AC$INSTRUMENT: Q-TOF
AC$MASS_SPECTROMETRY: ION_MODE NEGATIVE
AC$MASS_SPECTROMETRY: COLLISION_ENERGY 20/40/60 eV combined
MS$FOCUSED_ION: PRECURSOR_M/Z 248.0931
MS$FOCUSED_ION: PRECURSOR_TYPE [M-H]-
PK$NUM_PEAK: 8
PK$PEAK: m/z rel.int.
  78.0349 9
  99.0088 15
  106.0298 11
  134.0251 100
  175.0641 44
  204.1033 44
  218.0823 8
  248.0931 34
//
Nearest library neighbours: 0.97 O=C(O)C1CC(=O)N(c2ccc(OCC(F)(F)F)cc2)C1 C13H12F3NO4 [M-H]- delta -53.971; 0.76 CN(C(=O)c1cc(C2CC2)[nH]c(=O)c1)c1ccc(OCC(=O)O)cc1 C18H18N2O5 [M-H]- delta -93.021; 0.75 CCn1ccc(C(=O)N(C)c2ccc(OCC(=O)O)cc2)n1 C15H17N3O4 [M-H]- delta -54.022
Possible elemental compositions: C13H15NO4 (+1.1 ppm), C10H16FNO5 (-3.5 ppm), C8H16ClN5O2 (+4.5 ppm), C7H16N5O3P (+5.2 ppm), C8H15F4NO3 (+6.3 ppm); 10 CHNOPSFCl formulas within 10 ppm
Chemical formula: C13H15NO4
Which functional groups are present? carboxylic acid, lactam, benzene ring
SMILES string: CCOc1ccc(N2CC(C(=O)O)CC2=O)cc1
